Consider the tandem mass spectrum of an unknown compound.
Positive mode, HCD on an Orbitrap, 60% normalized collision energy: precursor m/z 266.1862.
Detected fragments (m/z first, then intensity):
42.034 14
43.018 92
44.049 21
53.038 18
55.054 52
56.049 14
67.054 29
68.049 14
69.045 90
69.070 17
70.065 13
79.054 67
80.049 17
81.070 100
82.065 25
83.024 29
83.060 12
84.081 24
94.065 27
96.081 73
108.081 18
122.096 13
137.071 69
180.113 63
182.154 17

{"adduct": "[M+H]+", "formula": "C14H23N3O2", "smiles": "Cc1noc(C2CCN(CC3CCCCO3)CC2)n1"}
